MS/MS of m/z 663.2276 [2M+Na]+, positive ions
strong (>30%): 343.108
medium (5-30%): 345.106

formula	C16H20N2O3S
instrument	Bruker timsTOF Pro 2
collision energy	40 eV
ccs	252.8
